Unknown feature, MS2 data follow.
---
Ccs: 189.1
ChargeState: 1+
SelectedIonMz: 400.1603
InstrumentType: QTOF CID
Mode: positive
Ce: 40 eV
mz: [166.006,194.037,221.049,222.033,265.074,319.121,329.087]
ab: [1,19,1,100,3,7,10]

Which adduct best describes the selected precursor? [M+H]+
Formula, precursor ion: C19H25ClF2N3O2+
Key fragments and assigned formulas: 329.087 C15H16ClF2N2O2+; 319.121 C17H20ClN2O2+; 265.074 C13H14ClN2O2+; 222.033 C11H9ClNO2+
Molecular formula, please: C19H24ClF2N3O2
Degree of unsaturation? 8
Can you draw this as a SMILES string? CCC1CN(C(=O)c2cc(N3CCCC3=O)ccc2Cl)CCN1CC(F)F
Common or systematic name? 1-{4-chloro-3-[4-(2,2-difluoroethyl)-3-ethylpiperazine-1-carbonyl]phenyl}pyrrolidin-2-one
